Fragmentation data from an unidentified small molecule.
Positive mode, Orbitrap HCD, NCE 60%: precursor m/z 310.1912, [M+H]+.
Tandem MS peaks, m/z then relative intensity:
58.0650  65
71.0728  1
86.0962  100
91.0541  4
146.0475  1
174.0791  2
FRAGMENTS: 91.0541 C7H7+, 86.0962 C5H12N+, 58.0650 C3H8N+
DIAGNOSTIC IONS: 91.0541 = benzyl/tropylium, 58.0650 = dimethyliminium
FORMULA: C19H23N3O
CLASS: Indazoles
GROUPS: tertiary amine, benzene ring, pyrazole
SMILES: CN(C)CCCOc1nn(Cc2ccccc2)c2ccccc12
NAME: Benzydamine
